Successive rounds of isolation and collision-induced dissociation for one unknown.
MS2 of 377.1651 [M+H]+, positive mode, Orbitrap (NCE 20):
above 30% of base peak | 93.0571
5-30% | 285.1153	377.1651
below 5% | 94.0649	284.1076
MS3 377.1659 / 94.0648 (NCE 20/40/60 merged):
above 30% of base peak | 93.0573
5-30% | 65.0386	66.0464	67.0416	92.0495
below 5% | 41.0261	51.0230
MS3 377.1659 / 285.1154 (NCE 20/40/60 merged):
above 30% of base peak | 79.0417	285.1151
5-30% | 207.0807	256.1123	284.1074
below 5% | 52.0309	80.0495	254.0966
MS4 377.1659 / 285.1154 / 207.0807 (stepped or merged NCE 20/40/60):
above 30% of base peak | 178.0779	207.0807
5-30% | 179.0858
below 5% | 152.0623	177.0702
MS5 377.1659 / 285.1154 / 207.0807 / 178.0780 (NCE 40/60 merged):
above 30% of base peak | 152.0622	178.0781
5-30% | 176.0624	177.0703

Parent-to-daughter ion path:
C26H21N2O+, minus C20H13NO gives C6H8N+
C26H21N2O+, minus C6H6N gives C20H15NO+, minus C5H4N gives C15H11O+, minus CHO gives C14H10+
Formula: C26H20N2O
Smiles: O=C1c2ccccc2C(Cc2ccncc2)(Cc2ccncc2)c2ccccc21
